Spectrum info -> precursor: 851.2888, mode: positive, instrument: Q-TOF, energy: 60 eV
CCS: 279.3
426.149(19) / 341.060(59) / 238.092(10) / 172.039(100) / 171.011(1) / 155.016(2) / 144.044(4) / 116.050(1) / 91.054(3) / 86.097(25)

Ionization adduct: [2M+H]+. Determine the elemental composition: C22H23N3O4S. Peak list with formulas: 172.039 C10H6NO2+, 144.044 C9H6NO+, 86.097 C5H12N+. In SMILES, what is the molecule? O=C(NCc1ccccc1S(=O)(=O)N1CCCCC1)c1cc(O)nc2ccccc12.
